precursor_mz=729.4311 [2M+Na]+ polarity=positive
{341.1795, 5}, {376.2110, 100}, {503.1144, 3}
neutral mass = 353.2216
formula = C20H27N5O
precursor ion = C40H54N10NaO2+
instrument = Bruker timsTOF Pro 2
collision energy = 20 eV
ccs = 250.8
